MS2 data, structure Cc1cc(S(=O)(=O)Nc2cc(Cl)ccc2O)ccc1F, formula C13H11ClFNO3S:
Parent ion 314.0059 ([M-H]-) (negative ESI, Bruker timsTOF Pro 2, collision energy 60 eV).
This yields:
m_z = 173.007 | RelativeIntensity = 6
m_z = 125.040 | RelativeIntensity = 7
m_z = 109.046 | RelativeIntensity = 100
m_z = 63.963 | RelativeIntensity = 11
